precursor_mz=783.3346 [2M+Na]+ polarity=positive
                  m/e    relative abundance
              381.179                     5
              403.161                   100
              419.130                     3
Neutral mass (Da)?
380.1712
What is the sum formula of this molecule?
C20H23F3N2O2
Which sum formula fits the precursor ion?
C40H46F6N4NaO4+
MS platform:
Bruker timsTOF Pro 2
CE:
20 eV
Collision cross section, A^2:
255.1
